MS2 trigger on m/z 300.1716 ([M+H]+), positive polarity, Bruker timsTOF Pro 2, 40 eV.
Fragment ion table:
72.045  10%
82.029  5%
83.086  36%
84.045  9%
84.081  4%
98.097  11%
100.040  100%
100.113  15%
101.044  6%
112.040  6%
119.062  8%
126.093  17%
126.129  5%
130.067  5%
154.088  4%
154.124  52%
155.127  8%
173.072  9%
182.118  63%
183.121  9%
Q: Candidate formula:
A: C17H21N3O2
Q: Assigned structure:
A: CC1(C)CCN(C(=O)CCc2nc(-c3ccccc3)no2)C1
